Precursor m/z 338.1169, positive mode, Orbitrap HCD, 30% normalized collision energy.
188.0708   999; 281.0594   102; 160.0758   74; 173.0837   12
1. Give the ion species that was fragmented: [M+H]+
2. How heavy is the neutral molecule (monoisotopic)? 337.1096
3. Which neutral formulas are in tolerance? C15H19N3O4S (0.0 ppm), C11H22ClF2NO6 (-2.2 ppm), C16H20FN3S2 (+4.0 ppm), C18H18F3NS (-4.7 ppm); 37 CHNOPSFCl formulas within 5 ppm
4. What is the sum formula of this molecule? C15H19N3O4S
5. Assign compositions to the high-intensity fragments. 281.0594 C12H13N2O4S+, 188.0708 C11H10NO2+, 160.0758 C10H10NO+
6. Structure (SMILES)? C1C(S(N)(=O)=O)CCN1C(=O)c1ccc(C(=O)NC2CC2)cc1
